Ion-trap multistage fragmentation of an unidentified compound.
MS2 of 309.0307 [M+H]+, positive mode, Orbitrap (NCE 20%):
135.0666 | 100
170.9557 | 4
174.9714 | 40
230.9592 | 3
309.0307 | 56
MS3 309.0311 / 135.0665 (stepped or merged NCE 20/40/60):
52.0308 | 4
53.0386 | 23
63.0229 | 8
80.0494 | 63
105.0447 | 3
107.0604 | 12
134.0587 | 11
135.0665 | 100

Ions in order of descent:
C13H11Cl2N4O+, minus C7H4Cl2O gives C6H7N4+
Formula	C13H10Cl2N4O
Smiles	Oc1c(Cl)cc(Cl)cc1CNc1ccc2n[nH]nc2c1
